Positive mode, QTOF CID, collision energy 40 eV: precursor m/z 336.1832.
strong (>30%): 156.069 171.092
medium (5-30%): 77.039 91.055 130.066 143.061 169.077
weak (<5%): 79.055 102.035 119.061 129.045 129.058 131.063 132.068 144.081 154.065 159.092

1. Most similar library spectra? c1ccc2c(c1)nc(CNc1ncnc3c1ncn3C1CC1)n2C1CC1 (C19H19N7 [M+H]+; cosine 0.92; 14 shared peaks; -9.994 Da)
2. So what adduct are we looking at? [M+H]+
3. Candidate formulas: C19H21N5O (+3.9 ppm), C19H29NS2 (+5.3 ppm), C10H24F3N5O4 (-6.3 ppm), C16H31ClNO2P (-6.5 ppm); 25 CHNOPSFCl formulas within 10 ppm
4. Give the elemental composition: C19H21N5O
5. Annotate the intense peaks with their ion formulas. 171.092 C11H11N2+, 169.077 C11H9N2+, 156.069 C10H8N2+, 143.061 C9H7N2+, 77.039 C6H5+
6. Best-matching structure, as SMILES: C#CCCC1(CCC(=O)NCc2nc3ccccc3n2C2CC2)N=N1
